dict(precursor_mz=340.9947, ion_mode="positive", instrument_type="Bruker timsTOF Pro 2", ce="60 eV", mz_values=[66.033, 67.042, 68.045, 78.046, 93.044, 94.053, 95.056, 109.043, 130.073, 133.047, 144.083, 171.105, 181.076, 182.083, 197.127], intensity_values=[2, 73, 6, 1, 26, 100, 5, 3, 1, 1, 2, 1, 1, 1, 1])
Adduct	[M+H]+
Formula	C13H13BrN2O2S
Smiles	Cc1cc(C)c(S(=O)(=O)Nc2cccnc2)cc1Br
